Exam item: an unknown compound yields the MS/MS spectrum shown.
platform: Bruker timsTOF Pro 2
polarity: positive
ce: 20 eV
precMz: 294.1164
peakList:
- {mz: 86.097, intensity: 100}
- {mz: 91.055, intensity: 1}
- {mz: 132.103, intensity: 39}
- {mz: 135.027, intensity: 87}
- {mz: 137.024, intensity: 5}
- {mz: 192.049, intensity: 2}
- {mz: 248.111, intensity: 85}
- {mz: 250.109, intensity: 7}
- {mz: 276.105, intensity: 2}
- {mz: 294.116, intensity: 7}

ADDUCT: [M+H-CH3OH]+
NEUTRAL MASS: 325.1348
PRECURSOR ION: C15H20NO3S+
FORMULA: C16H23NO4S
SMILES: COCCS(=O)(=O)c1ccc(C(=O)N2CCCC(C)C2)cc1
